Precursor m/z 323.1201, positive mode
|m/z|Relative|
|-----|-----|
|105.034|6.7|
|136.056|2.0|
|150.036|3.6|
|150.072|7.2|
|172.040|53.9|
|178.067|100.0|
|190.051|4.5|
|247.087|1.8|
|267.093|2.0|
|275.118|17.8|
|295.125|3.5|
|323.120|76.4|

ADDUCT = [M+H]+
FORMULA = C19H15FN2O2
NEUTRAL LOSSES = CO (carbon monoxide) to 295.125
SMILES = O=C(c1cc(-c2ccccc2)on1)N1CCCc2cccc(F)c21
INSTRUMENT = Bruker timsTOF Pro 2
COLLISION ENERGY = 20 eV
CCS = 172.8
